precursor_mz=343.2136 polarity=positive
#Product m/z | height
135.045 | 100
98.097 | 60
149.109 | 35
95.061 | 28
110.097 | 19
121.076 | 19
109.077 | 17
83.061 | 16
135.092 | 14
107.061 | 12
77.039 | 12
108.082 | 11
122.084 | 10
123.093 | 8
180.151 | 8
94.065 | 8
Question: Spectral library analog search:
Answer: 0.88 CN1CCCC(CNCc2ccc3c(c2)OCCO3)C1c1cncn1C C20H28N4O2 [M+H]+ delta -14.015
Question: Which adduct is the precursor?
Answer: [M+H]+
Question: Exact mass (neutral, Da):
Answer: 342.2056
Question: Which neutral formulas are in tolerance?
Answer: C14H29F3N4S (-0.5 ppm), C19H26N4O2 (+2.2 ppm), C18H31ClN2O2 (-3.2 ppm); 33 CHNOPSFCl formulas within 10 ppm
Question: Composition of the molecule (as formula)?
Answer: C19H26N4O2
Question: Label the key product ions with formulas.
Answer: 149.109 C9H13N2+; 135.045 C8H7O2+; 98.097 C6H12N+
Question: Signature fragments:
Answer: 77.039 = phenyl
Question: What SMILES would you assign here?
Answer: N1(C)CCCC(CNCc2cccc3c2OCO3)C1c1cncn1C
Question: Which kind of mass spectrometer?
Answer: Bruker timsTOF Pro 2
Question: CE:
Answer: 60 eV
Question: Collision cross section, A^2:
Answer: 177.5
